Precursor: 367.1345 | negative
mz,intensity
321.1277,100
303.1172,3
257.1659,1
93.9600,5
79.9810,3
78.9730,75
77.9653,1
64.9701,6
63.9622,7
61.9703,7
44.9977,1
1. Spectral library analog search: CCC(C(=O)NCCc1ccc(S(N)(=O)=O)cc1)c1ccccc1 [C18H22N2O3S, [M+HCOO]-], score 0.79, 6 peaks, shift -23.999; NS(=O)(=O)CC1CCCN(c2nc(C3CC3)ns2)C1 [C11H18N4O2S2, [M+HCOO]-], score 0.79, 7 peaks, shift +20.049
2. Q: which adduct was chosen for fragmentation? [M+HCOO]-
3. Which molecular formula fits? C16H22N2O3S
4. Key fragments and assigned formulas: 321.1277 C16H21N2O3S-, 78.9730 HNO2S-, 64.9701 HO2S-, 63.9622 O2S-, 61.9703 NOS-
5. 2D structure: NS(=O)(=O)Cc1cccc(C(=O)NC2CC23CCCCC3)c1
6. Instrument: Orbitrap ID-X, MSn scans merged into one pseudo-MS2
7. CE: merged NCE 15/20/40/60
